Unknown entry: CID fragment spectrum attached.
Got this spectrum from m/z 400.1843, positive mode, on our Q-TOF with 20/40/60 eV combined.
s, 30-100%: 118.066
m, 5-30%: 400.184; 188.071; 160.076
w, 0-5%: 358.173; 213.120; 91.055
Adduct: [M+H]+
Formula: C22H23F2N3O2
Name: 1-[(2S)-2-[4-(3,4-difluorophenyl)-1,4-diazepane-1-carbonyl]-2,3-dihydro-1H-indol-1-yl]ethan-1-one
Smiles: CC(=O)N1c2ccccc2CC1C(=O)N1CCCN(c2ccc(F)c(F)c2)CC1
